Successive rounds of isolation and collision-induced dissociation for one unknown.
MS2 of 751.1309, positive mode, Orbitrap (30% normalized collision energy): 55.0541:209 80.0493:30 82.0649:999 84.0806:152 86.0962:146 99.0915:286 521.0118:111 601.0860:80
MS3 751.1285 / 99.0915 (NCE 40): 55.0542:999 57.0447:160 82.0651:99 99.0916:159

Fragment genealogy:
C33H32Cl2F3N6O3S2+, minus C28H21Cl2F3N4O3S2 gives C5H11N2+
Adduct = [M+H]+
Formula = C33H31Cl2F3N6O3S2
Name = CB1-IN-1
Smiles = O=C(NN1CCCCC1)c1nn(-c2ccc(Cl)cc2Cl)c(-c2ccc(C#Cc3ccc(C(F)(F)F)cc3)s2)c1CNS(=O)(=O)N1CCCC1
